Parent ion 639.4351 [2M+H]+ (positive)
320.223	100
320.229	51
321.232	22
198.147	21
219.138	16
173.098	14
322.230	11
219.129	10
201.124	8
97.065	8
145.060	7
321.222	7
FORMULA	C19H29NO3
FRAGMENTS	320.223 C19H30NO3+, 219.138 C14H19O2+, 198.147 C11H20NO2+
GROUPS	amide, benzene ring
NAME	N-{[4-(4-ethoxyphenyl)oxan-4-yl]methyl}-3-methylbutanamide
SMILES	c1cc(C2(CNC(=O)CC(C)C)CCOCC2)ccc1OCC
INSTRUMENT	Bruker timsTOF Pro 2
COLLISION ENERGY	stepped 20/40/60 eV
CCS	275.1
